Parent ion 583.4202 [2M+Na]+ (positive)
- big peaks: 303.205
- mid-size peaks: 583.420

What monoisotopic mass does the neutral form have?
280.2151
Neutral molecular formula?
C16H28N2O2
Which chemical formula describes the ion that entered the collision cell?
C32H56N4NaO4+
Instrument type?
Bruker timsTOF Pro 2
Which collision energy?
20 eV
CCS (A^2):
247.4
